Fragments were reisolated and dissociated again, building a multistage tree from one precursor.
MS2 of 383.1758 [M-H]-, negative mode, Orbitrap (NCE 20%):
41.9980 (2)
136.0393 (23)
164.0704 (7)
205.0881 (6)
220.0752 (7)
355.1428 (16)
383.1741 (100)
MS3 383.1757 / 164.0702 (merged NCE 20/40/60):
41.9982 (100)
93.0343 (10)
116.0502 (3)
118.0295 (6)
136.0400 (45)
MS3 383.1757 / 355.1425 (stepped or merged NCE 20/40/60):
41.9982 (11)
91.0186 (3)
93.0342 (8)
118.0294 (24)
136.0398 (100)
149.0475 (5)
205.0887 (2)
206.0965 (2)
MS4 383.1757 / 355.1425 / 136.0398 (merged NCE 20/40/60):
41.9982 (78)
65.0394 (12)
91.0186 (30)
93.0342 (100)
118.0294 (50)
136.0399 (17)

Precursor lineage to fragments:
C25H23N2O2-, minus C2H4 gives C23H19N2O2-, minus C16H13N gives C7H6NO2-
{"formula": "C25H24N2O2", "smiles": "CCOc1ccccc1C(=O)NCC(c1ccccc1)c1c[nH]c2ccccc12"}
